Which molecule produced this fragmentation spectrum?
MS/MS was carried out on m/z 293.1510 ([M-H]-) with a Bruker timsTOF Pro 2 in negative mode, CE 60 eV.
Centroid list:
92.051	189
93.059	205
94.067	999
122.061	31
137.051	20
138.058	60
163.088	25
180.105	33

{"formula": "C15H22N2O4", "smiles": "Cc1[nH]c(C(=O)N2CCOCC2)c(C)c1C(=O)OC(C)C"}
